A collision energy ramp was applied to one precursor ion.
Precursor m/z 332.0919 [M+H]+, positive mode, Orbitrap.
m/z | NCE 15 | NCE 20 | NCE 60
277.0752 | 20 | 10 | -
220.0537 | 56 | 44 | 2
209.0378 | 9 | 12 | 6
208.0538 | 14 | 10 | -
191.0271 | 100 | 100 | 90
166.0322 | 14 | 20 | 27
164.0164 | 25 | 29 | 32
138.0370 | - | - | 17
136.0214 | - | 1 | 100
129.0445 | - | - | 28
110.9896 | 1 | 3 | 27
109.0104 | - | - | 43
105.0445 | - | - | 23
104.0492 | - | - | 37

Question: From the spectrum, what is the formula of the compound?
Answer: C13H13N7O2S
Question: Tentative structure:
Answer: Cc1noc(CNC(=O)c2c(-n3cnnn3)sc3c2CCC3)n1
